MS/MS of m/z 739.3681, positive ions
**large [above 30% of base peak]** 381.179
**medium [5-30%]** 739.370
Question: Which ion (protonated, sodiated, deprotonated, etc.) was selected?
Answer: [2M+Na]+
Question: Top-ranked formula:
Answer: C20H26N2O4
Question: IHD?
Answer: 9
Question: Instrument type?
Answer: Bruker timsTOF Pro 2
Question: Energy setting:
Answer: 20 eV
Question: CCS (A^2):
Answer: 269.8
